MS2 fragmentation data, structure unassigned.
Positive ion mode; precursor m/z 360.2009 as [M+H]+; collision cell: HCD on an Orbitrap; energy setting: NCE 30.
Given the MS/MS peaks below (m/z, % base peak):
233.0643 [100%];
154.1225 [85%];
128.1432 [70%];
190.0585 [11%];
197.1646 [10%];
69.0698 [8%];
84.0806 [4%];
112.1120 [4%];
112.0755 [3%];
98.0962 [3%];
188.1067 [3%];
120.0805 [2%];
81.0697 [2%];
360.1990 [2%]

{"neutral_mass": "359.1933", "precursor_ion": "C16H25F3N5O+", "fragments": "233.0643 C8H8F3N4O+; 197.1646 C11H21N2O+; 190.0585 C7H7F3N3+; 154.1225 C9H16NO+; 128.1432 C8H18N+; 112.1120 C7H14N+; 84.0806 C5H10N+; 69.0698 C5H9+", "formula": "C16H24F3N5O", "rdbe": "6", "groups": "aniline nitrogen; urea; pyrimidine; trifluoromethyl", "smiles": "CC1(C)CCCN(C(=O)NCCNc2nccc(C(F)(F)F)n2)CC1", "name": "4,4-dimethyl-N-(2-{[4-(trifluoromethyl)pyrimidin-2-yl]amino}ethyl)azepane-1-carboxamide"}
